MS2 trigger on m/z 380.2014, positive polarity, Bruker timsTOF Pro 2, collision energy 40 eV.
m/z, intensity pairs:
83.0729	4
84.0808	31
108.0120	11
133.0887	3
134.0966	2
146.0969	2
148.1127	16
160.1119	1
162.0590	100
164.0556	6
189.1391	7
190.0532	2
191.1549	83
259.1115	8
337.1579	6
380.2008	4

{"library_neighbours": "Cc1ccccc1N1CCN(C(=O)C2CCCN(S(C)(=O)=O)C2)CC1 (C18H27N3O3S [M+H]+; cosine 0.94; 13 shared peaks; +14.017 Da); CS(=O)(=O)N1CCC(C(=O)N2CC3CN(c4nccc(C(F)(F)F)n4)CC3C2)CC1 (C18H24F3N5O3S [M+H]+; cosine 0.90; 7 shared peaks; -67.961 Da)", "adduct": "[M+H]+", "formula": "C19H29N3O3S", "fragments": "191.1549 C12H19N2+; 162.0590 C6H12NO2S+; 84.0808 C5H10N+", "smiles": "c1ccc(N2CCN(C(=O)C3CCCN(S(C)(=O)=O)C3)CC2)c(C)c1C"}
